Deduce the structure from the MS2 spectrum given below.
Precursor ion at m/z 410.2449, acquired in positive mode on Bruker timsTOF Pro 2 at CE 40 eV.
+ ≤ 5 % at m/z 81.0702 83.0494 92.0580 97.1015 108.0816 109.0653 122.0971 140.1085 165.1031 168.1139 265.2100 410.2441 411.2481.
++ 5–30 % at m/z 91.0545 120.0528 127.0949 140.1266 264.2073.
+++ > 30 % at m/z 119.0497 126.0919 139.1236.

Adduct [M+H]+ -> M = 410.2449 - 1.0073 = 409.2376 Da
Mass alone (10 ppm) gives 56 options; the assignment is C24H31N3O3, error +2.6 ppm, RDBE 11.
Candidate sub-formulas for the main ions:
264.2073 C15H26N3O+, loss of C9H6O2
139.1236 C8H15N2+, loss of C16H17NO3
126.0919 C7H12NO+, loss of C17H20N2O2
119.0497 C8H7O+, loss of C16H25N3O2
91.0545 C7H7+, loss of C17H25N3O3; benzyl/tropylium
Formula C24H31N3O3 - structure C1(C(=O)N2CCCC(Cc3nc(C4CCCCCC4)no3)C2)COc2ccccc21.
